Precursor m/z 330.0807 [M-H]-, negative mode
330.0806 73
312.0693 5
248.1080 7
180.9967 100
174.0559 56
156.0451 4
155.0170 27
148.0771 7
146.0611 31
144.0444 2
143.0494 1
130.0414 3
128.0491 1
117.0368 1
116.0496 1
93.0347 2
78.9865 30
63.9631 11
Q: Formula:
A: C17H17NO4S
Q: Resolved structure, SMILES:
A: CS(=O)(=O)c1ccccc1C(=O)NC1c2ccccc2CC1O
Q: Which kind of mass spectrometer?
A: Bruker timsTOF Pro 2
Q: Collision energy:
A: 20/40/60 eV combined
Q: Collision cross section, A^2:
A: 175.3
